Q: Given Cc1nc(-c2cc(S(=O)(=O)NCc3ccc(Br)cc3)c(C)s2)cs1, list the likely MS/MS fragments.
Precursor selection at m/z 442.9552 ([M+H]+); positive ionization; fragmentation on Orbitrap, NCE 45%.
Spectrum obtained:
above 30% of base peak at m/z 168.965 [C7H6Br+] 195.017 [C9H9NS2+].
5-30% at m/z 152.983 194.009 [C9H8NS2+] 196.025 [C9H10NS2+] 210.004.
below 5% at m/z 150.037 153.990 257.971 [C9H8NO2S3+] 442.954 [C16H16BrN2O2S3+].
